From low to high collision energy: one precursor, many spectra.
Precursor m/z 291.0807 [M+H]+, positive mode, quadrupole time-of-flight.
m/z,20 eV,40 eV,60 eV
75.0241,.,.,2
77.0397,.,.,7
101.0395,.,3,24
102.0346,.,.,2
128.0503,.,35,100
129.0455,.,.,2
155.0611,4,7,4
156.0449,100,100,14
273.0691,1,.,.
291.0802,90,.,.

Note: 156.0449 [C10H6NO+] is the top peak at low CE, replaced by 128.0503 [C9H6N+] once the energy is high.
{"formula": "C14H14N2O3S", "smiles": "O=C(NC1CCS(=O)(=O)C1)c1cccc2cccnc12", "name": "N-(1,1-dioxo-1lambda6-thiolan-3-yl)quinoline-8-carboxamide"}
